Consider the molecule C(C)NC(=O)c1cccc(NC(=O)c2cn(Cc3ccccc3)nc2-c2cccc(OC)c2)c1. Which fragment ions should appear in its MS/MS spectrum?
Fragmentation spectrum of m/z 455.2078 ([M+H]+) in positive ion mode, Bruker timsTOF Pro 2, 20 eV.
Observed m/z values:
291.1133: 100 C18H15N2O2+; 455.2091: 60 C27H27N4O3+; 410.1513: 56 C25H20N3O3+; 201.0667: 10 C11H9N2O2+; 265.1343: 4 C17H17N2O+; 91.0552: 4 C7H7+
Ion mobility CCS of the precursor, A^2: 212.7
